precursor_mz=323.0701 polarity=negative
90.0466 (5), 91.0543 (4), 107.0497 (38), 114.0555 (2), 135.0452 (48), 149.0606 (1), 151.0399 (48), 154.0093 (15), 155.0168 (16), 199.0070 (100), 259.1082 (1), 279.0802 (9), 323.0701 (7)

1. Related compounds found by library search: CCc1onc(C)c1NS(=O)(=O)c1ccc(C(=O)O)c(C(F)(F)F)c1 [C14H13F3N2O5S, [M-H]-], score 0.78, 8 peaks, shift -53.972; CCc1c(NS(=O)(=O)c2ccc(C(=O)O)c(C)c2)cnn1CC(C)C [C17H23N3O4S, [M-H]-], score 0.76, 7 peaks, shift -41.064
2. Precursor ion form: [M-H]-
3. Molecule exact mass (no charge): 324.0780
4. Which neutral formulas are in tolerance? C14H16N2O5S (-1.9 ppm), C13H14FN4O3P (-4.3 ppm), C13H8F4N6 (+8.4 ppm), C12H13FN6O2S (-9.6 ppm); 83 CHNOPSFCl formulas within 10 ppm
5. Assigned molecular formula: C14H16N2O5S
6. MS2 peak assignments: 279.0802 C13H15N2O3S-; 199.0070 C8H7O4S-; 155.0168 C7H7O2S-; 154.0093 C7H6O2S-; 135.0452 C8H7O2-; 107.0497 C7H7O-; 91.0543 C7H7-; 90.0466 C7H6-
7. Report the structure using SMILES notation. c1(C(=O)O)ccc(S(=O)(=O)Nc2c(CC)noc2C)cc1C
8. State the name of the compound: 4-[(3-ethyl-5-methyl-1,2-oxazol-4-yl)sulfamoyl]-2-methylbenzoic acid
9. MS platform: Bruker timsTOF Pro 2
10. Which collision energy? 20/40/60 eV combined
11. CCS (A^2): 182.0
